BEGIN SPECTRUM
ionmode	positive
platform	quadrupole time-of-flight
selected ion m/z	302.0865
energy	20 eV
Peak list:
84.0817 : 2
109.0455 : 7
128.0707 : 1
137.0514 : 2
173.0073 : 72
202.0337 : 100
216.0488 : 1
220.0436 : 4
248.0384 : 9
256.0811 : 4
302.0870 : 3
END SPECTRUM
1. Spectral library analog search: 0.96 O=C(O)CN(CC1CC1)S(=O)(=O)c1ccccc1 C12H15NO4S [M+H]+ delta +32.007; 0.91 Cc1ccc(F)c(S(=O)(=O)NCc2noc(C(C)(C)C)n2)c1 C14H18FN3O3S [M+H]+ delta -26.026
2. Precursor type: [M+H]+
3. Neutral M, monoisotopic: 301.0784
4. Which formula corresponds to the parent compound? C13H16FNO4S
5. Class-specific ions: 109.0455 = fluorobenzyl
6. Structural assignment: Cc1cc(S(=O)(=O)N(CC(=O)O)C2CCC2)ccc1F
